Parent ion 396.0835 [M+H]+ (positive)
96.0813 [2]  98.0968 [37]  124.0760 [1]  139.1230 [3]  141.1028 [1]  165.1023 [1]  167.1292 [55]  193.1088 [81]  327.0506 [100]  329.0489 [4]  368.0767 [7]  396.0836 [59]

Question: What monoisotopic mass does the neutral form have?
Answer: 395.0757
Question: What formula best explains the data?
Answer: C16H19BrFN5O
Question: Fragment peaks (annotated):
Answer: 327.0506 C14H17BrFN2O+, 193.1088 C9H13N4O+, 167.1292 C8H15N4+
Question: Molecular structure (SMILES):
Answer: O=C(NCc1cc(F)ccc1Br)N1CCCC(Cn2ccnn2)C1
Question: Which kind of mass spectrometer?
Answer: Bruker timsTOF Pro 2
Question: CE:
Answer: 20 eV
Question: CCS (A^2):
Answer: 178.7
